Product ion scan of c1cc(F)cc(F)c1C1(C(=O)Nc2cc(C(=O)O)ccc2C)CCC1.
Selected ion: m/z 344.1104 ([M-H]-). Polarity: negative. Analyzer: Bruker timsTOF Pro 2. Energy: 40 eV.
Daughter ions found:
>30%: [162.036 [C9H5FNO-] / 224.089 / 234.073 / 252.086]
5-30%: [190.068 [C11H9FNO-] / 214.067 / 250.068 [C16H9FNO-]]
<5%: [212.088 / 222.073 / 232.077 / 236.052 [C15H7FNO-] / 262.105 [C15H14F2NO-]]
